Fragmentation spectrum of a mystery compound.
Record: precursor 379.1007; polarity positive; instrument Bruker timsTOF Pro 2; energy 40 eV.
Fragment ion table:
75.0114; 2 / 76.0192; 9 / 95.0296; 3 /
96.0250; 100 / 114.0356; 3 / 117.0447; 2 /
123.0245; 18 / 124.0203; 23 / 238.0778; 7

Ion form [M+H]+; neutral M computed as 379.1007 - 1.0073 = 378.0934.
Elemental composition C20H12F2N4O2 (+1.6 ppm, RDBE 16), picked from 161 formulas within 10 ppm.
Observed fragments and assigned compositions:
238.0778 C14H9FN3+, loss of C6H4FNO2
123.0245 C7H4FO+, loss of C13H9FN4O
Fragment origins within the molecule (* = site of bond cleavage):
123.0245 *C(=O)c1ccccc1F
Our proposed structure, O=C(Nc1cccc(-c2noc(-c3ncccc3F)n2)c1)c1ccccc1F, matches the formula C20H12F2N4O2.
